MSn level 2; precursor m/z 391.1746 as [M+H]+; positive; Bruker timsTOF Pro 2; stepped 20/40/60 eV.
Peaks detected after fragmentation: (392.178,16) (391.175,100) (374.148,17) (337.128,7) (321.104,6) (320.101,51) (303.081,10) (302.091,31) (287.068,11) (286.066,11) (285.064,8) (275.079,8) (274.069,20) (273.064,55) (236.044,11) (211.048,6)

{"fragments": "374.148 C20H19F3N3O+; 337.128 C16H16F3N4O+; 320.101 C16H13F3N3O+; 302.091 C16H11F3N3+; 285.064 C16H8F3N2+; 275.079 C15H10F3N2+; 273.064 C15H8F3N2+; 236.044 C11H5F3N3+", "neutral_losses": "H3N (ammonia) to 374.148", "formula": "C20H21F3N4O", "rdbe": "11", "smiles": "OCC1(NCC2CC2)CCN(c2c(C#N)cnc3c(F)c(F)c(F)cc23)CC1"}
